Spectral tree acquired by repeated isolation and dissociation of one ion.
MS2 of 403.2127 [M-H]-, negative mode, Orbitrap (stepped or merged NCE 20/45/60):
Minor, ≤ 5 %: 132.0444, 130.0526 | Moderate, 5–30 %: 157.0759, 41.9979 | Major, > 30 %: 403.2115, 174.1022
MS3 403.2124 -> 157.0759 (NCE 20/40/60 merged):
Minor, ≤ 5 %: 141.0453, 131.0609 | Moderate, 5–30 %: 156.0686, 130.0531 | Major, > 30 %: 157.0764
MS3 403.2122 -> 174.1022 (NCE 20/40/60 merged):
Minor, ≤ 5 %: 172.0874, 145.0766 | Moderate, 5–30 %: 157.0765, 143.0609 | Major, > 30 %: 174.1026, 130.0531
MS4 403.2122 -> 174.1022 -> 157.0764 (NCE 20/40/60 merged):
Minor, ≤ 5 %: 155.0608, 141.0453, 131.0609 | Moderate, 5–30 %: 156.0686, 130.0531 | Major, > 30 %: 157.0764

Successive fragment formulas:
C24H27N4O2- -(C14H18N2O2)-> C10H9N2-
Predicted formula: C24H28N4O2
State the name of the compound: N-[3-(1H-benzimidazol-2-yl)propyl]-4-methyl-2-(1-oxo-1,3-dihydro-2H-isoindol-2-yl)pentanamide
Proposed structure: c1cccc2c1C(=O)N(C(CC(C)C)C(=O)NCCCc1nc3ccccc3[nH]1)C2
